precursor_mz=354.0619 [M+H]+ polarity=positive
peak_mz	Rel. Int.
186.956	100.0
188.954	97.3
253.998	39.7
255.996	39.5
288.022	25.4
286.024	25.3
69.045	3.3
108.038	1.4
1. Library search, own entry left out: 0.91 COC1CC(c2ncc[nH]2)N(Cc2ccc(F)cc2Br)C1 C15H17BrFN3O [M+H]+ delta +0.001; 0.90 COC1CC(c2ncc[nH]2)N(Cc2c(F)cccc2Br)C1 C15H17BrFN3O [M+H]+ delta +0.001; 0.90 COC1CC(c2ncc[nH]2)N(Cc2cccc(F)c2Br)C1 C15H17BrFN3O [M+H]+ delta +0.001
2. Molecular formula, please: C15H17BrFN3O
3. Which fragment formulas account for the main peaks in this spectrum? 286.024 C12H14BrFNO+, 253.998 C11H10BrFN+, 186.956 C7H5BrF+
4. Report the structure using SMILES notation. COC1CC(c2ncc[nH]2)N(Cc2cccc(Br)c2F)C1
5. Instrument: Bruker timsTOF Pro 2
6. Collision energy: 40 eV
7. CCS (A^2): 167.6
